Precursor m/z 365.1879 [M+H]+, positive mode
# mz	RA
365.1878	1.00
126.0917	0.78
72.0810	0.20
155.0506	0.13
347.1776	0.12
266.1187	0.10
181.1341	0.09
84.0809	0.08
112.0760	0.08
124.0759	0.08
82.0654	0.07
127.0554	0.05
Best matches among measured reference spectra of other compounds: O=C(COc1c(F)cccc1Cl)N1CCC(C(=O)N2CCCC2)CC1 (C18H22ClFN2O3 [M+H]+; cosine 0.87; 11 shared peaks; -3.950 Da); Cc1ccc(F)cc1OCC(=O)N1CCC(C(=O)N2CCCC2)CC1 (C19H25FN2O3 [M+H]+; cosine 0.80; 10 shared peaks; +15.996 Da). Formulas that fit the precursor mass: C12H25FN8O2S (+0.3 ppm), C19H25FN2O4 (+2.2 ppm), C17H33O4PS (-8.5 ppm), C15H21FN8O2 (+9.5 ppm); 58 CHNOPSFCl formulas within 10 ppm. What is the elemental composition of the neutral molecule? C19H25FN2O4. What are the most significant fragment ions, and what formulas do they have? 155.0506 C8H8FO2+; 126.0917 C7H12NO+; 72.0810 C4H10N+. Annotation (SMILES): COc1ccc(OCC(=O)N2CCC(C(=O)N3CCCC3)CC2)cc1F. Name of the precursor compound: 2-(3-fluoro-4-methoxyphenoxy)-1-[4-(pyrrolidine-1-carbonyl)piperidin-1-yl]ethan-1-one. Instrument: Bruker timsTOF Pro 2. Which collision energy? stepped 20/40/60 eV. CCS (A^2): 189.5.
